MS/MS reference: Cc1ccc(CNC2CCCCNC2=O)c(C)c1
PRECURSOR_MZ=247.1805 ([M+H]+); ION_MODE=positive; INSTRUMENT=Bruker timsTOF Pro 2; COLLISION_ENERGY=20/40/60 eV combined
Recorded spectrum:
77.039 52 C6H5+
91.055 177 C7H7+
103.055 39 C8H7+
104.062 44 C8H8+
115.055 20 C9H7+
117.070 40 C9H9+
119.086 999 C9H11+
